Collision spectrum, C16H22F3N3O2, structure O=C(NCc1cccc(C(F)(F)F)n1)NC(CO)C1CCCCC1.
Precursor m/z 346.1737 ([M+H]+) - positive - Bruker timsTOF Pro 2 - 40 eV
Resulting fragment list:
large [>30%]: m/z 160.0374 [C7H5F3N+],177.0639 [C7H8F3N2+]
medium [5-30%]: m/z 109.1015 [C8H13+],203.0428 [C8H6F3N2O+]
small [<5%]: m/z 67.0542 [C5H7+],140.0313,144.1393 [C8H18NO+]
CCS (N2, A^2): 180.2
